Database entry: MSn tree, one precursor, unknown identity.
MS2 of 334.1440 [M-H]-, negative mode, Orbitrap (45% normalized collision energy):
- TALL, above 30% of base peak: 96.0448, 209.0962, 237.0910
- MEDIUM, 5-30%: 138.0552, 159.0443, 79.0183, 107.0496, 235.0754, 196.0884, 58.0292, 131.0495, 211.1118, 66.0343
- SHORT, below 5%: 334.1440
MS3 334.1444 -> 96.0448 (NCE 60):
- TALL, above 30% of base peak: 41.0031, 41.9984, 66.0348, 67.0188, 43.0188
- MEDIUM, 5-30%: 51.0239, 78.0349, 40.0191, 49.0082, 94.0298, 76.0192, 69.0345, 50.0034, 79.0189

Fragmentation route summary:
C21H20NO3- -(C16H14O2)-> C5H6NO-
{"formula": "C21H21NO3", "smiles": "Cc1ccc(O)c(C(CC(=O)NCc2ccco2)c2ccccc2)c1"}
